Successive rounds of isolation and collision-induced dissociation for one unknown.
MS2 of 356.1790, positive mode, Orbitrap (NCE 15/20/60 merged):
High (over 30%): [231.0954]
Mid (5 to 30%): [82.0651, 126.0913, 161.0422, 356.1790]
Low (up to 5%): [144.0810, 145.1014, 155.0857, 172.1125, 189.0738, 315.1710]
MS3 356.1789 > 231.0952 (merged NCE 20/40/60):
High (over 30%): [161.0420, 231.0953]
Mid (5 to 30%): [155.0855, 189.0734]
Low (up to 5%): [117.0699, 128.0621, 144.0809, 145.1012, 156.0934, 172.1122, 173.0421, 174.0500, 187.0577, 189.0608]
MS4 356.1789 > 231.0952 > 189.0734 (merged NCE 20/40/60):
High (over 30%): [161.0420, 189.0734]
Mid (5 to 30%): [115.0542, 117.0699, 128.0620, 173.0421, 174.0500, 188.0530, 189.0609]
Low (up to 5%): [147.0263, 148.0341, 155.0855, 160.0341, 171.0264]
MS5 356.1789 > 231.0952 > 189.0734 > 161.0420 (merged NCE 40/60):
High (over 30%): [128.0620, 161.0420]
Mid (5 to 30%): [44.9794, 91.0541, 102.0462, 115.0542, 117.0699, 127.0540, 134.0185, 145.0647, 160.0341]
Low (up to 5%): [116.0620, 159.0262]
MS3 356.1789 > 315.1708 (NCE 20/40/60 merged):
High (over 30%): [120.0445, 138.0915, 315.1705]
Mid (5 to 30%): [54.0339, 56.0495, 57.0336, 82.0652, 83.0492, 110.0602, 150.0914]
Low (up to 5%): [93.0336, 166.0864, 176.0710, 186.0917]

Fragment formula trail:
C20H26N3OS+ -(C7H11NO)-> C13H15N2S+ -(CH2N2)-> C12H13S+ -(C2H4)-> C10H9S+
Question: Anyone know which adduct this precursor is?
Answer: [M+H]+
Question: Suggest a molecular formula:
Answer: C20H25N3OS
Question: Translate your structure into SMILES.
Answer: Cc1sc(NC(=O)CCC2CCNC2)nc1-c1ccc2c(c1)CCC2
